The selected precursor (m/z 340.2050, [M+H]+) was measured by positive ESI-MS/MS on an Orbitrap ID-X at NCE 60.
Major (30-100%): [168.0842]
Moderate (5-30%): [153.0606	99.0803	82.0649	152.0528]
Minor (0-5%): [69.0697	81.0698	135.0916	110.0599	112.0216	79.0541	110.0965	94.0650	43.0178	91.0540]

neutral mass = 339.1980
formula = C17H29N3O2S
groups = urea, thiazole
smiles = CC(NC(=O)N(C)CC1CCOCC1)c1nc(C(C)(C)C)cs1
